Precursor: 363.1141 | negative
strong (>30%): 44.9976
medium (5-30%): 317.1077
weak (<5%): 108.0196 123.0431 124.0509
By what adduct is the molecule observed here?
[M+HCOO]-
Uncharged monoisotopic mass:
318.1150
Molecular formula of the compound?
C15H18N4O2S
Ring/double-bond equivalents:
9
Proposed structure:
CC(=O)Nc1cnn(C2CCN(C(=O)c3cc(C)cs3)C2)c1
Instrument:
Orbitrap ID-X
Collision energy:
NCE 15/20/60 merged
